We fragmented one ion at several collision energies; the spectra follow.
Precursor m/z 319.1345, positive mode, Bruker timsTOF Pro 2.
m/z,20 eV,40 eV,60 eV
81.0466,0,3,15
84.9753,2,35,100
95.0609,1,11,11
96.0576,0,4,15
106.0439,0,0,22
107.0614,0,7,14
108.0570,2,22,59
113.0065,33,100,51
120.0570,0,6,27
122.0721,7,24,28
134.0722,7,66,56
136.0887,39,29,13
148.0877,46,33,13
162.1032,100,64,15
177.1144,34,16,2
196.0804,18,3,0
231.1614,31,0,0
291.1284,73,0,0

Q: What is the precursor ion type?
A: [M+H]+
Q: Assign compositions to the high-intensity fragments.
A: 177.1144 C9H13N4+, 162.1032 C9H12N3+, 148.0877 C8H10N3+, 134.0722 C7H8N3+, 122.0721 C6H8N3+, 120.0570 C6H6N3+, 108.0570 C5H6N3+, 107.0614 C6H7N2+
Q: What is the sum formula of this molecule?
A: C14H18N6OS
Q: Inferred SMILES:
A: CCc1nnsc1C(=O)N1CCCN(c2cccnn2)CC1
Q: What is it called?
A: 1-(4-ethyl-1,2,3-thiadiazole-5-carbonyl)-4-(pyridazin-3-yl)-1,4-diazepane
